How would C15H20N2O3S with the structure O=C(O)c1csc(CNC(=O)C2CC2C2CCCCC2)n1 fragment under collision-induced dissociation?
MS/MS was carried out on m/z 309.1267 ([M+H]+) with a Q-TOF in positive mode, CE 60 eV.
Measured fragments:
strong (>30%): 91.055 [C7H7+] 105.070 [C8H9+]
medium (5-30%): 77.039 [C6H5+] 79.055 [C6H7+] 81.070 [C6H9+] 107.086 [C8H11+]
weak (<5%): 83.049 [C5H7O+] 93.070 [C7H9+] 95.086 [C7H11+] 103.055 [C8H7+] 111.985 [C4H2NOS+] 133.102 [C10H13+]
CCS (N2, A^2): 177.9
